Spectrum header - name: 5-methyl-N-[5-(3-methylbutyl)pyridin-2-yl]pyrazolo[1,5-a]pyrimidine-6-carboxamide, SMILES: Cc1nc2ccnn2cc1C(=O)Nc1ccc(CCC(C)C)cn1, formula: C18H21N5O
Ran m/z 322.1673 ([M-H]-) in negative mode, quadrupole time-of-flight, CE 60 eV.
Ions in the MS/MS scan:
major (>30%) | 104.0507 [C7H6N-] 132.0567 [C7H6N3-]
moderate (5-30%) | 65.0150 82.0409 91.0305 [C5H3N2-] 92.0257 103.0426 [C7H5N-] 131.0495 163.1238 [C10H15N2-]
minor (<5%) | 64.0073 78.0342 [C5H4N-] 102.0350 [C7H4N-] 105.0459 [C6H5N2-] 106.0525 [C6H6N2-]
